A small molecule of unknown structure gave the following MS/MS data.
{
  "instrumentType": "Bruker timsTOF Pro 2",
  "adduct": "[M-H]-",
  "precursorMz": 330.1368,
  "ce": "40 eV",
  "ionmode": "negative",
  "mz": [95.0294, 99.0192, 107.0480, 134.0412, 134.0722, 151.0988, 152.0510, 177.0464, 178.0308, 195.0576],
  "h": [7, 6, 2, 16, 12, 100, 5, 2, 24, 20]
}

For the [M-H]- case the neutral comes to 330.1368 + 1.0073 = 331.1441 Da.
Taking C16H18FN5O2 from the 42 candidates at 10 ppm (-1.1 ppm error, RDBE 10).
Annotated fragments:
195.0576 C9H8FN2O2-, loss of C7H9N3
178.0308 C9H5FNO2-, loss of C7H12N4
151.0988 C7H11N4-, loss of C9H6FNO2
134.0722 C7H8N3-, loss of C9H9FN2O2
134.0412 C8H5FN-, loss of C8H12N4O2
Which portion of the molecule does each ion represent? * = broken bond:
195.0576 *N(*)C(=O)CNC(=O)c1cccc(F)c1
178.0308 *C(=O)CNC(=O)c1cccc(F)c1
151.0988 *N1CCCCC1c1nc[nH]n1
134.0722 *CCCCC(*)c1nc[nH]n1
On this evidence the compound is 3-fluoro-N-{2-oxo-2-[2-(1H-1,2,4-triazol-3-yl)piperidin-1-yl]ethyl}benzamide (C16H18FN5O2), SMILES O=C(NCC(=O)N1CCCCC1c1nc[nH]n1)c1cccc(F)c1.
